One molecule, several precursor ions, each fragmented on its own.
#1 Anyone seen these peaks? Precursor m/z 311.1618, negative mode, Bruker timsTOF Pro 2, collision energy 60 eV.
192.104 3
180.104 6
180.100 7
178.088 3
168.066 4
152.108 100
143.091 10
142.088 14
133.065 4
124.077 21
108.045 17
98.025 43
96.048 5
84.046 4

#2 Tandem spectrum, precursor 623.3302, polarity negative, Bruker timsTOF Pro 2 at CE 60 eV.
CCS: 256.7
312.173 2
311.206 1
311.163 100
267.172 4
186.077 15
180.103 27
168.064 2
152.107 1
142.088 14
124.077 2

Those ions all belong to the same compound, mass 312.1691 from 311.1618 as [M-H]-; 312.1687 from 623.3302 as [2M-H]-.
Q: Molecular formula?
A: C15H24N2O5
Q: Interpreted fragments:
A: from the [M-H]- precursor, 152.108 C9H14NO-, 142.088 C7H12NO2-, 124.077 C7H10NO-, 108.045 C6H6NO-, 98.025 C4H4NO2-
Q: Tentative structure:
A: COCCN1CC(C(=O)NC2CCC(C(=O)O)CC2)CC1=O
